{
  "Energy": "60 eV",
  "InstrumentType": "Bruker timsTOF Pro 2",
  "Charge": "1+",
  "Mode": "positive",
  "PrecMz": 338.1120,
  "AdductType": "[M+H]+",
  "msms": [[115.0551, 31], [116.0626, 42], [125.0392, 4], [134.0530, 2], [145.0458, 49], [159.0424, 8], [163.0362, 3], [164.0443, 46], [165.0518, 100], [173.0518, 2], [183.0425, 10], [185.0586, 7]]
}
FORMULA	C16H14F3N3O2
SMILES	c1(NC(=O)C2(c3ccc(C(F)(F)F)cc3)CC2)cc(C)[nH]c(=O)n1
